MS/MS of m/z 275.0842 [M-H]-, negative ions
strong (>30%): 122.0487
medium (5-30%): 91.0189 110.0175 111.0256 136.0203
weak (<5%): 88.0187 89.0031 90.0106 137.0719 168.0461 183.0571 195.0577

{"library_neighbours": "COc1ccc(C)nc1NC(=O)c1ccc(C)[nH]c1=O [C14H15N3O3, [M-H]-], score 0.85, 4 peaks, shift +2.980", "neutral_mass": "276.0910", "formula": "C14H13FN2O3", "smiles": "COc1ncc(C)cc1NC(=O)c1ccc(O)cc1F", "name": "2-fluoro-4-hydroxy-N-(2-methoxy-5-methylpyridin-3-yl)benzamide", "instrument": "Bruker timsTOF Pro 2", "collision_energy": "60 eV", "ccs": "166.7"}
